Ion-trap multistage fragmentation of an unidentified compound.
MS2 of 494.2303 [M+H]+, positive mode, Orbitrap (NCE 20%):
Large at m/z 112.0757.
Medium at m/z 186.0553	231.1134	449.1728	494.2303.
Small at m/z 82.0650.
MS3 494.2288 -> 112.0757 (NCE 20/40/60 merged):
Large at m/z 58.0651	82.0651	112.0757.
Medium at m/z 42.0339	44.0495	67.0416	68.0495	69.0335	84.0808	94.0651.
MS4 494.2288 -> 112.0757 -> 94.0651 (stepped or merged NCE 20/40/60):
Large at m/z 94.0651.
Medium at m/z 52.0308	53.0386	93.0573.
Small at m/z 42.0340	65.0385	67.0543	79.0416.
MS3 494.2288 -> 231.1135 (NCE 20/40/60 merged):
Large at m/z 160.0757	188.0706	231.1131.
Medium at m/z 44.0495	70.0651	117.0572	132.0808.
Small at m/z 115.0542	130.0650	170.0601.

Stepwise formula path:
C28H28N7O2+ -(C22H18N6O)-> C6H10NO+ -(H2O)-> C6H8N+
C28H28N7O2+ -(C15H13N5)-> C13H15N2O2+
1. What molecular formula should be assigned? C28H27N7O2
2. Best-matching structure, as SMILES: N(C(=O)c1cccc(NC(=O)C=CCN(C)C)c1)c1ccc(Nc2nccc(-c3cccnc3)n2)cc1
3. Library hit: JNK-IN-7
